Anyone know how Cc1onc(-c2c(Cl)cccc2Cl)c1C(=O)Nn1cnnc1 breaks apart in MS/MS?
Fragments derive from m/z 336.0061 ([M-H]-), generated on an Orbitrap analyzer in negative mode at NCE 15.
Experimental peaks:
strong (>30%): 336.0050 [C13H8Cl2N5O2-] 300.0284 [C13H7ClN5O2-] 230.9957 [C11H4ClN2O2-] 68.0248 [C2H2N3-]
medium (5-30%): 232.0034 191.0008
weak (<5%): 237.0407 236.0467
